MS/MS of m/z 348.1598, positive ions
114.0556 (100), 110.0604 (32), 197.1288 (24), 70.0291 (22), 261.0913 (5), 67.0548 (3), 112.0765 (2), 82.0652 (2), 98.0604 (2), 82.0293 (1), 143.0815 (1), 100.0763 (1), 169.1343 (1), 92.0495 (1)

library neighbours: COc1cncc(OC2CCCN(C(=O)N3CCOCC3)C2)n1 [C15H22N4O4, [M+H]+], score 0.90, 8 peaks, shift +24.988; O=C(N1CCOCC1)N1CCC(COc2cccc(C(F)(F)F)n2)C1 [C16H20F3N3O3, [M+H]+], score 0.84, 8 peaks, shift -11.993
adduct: [M+H]+
candidate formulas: C22H21NO3 (+1.1 ppm), C14H25N3O5S (+3.0 ppm), C14H26ClN5OS (-6.2 ppm), C12H22ClF4N5 (+7.3 ppm), C20H20F3NO (+8.1 ppm); 57 CHNOPSFCl formulas within 10 ppm
formula: C14H25N3O5S
groups: sulfonamide; urea; piperidine; morpholine
smiles: O=C(N1CCOCC1)N1CCCC(S(=O)(=O)N2CCOCC2)C1
instrument: Bruker timsTOF Pro 2
collision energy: 40 eV
ccs: 177.0
